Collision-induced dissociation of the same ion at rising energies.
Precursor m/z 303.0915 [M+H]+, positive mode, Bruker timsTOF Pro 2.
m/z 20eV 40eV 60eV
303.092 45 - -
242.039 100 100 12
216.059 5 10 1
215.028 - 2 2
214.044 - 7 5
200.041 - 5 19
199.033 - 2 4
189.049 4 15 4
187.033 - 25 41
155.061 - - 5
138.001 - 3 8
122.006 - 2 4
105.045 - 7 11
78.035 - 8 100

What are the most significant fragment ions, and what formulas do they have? 242.039 C12H8N3OS+; 200.041 C11H8N2S+. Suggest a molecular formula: C14H14N4O2S. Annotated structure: O=C(NCCO)Nc1c(-c2cccs2)nc2ccccn12.
